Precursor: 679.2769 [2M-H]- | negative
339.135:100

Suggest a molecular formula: C19H20N2O4
Which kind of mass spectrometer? Bruker timsTOF Pro 2
Collision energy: 20 eV
Collision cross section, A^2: 261.1
